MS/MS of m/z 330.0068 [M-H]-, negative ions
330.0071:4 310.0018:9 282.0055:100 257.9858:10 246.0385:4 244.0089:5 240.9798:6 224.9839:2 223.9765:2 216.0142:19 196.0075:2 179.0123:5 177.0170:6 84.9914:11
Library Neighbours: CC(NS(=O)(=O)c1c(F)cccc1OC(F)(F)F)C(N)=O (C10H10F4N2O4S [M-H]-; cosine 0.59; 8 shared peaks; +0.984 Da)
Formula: C10H9F4NO5S
Fragments: 310.0018 C10H7F3NO5S-, 282.0055 C9H7F3NO4S-, 257.9858 C7H4F4NO3S-, 216.0142 C8H7FNO3S-, 84.9914 CF3O-
Name: 2-[2-fluoro-6-(trifluoromethoxy)benzenesulfonamido]propanoic acid
Smiles: CC(NS(=O)(=O)c1c(F)cccc1OC(F)(F)F)C(=O)O
Instrument: Bruker timsTOF Pro 2
Collision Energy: 20 eV
Ccs: 217.7
